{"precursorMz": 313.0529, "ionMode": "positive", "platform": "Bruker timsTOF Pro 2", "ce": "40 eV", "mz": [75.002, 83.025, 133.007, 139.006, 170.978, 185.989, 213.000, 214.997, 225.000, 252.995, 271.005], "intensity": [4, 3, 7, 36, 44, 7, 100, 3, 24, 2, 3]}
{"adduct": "[M+H]+", "fragments": "271.005 C9H8ClN4O2S+, 225.000 C8H6ClN4S+, 213.000 C7H6ClN4S+", "formula": "C12H13ClN4O2S", "groups": "amide; pyridine; aryl chloride", "smiles": "CC(C)OCC(=O)Nc1nc(-c2ncccc2Cl)ns1"}
